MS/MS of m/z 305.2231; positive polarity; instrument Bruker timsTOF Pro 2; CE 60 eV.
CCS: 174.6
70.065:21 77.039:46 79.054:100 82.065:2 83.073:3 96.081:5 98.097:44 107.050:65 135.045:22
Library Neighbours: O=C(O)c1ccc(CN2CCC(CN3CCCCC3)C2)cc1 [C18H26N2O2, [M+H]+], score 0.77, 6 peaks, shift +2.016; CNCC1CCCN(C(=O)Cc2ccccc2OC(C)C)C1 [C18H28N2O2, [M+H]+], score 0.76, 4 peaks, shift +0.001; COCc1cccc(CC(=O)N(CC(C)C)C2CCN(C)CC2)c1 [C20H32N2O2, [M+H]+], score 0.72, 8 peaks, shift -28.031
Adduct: [M+H]+
Formula: C18H28N2O2
Smiles: CC(C)Oc1ccccc1CC(=O)N(C)C1CCN(C)CC1
